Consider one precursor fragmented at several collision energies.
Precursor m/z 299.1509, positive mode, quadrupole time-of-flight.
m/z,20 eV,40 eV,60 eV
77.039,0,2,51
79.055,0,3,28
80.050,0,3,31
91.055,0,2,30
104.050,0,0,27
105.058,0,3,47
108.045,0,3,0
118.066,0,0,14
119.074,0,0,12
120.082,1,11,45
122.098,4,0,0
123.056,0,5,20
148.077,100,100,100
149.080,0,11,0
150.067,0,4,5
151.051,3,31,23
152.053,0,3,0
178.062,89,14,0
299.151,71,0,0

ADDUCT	[M+H]+
FRAGMENTS	178.062 C8H8N3O2+, 148.077 C9H10NO+, 123.056 C6H7N2O+, 120.082 C8H10N+, 119.074 C8H9N+, 118.066 C8H8N+, 105.058 C7H7N+, 104.050 C7H6N+
FORMULA	C16H18N4O2
SMILES	CN(C)c1ccc(C(=O)N2CCc3nc[nH]c(=O)c3C2)cc1
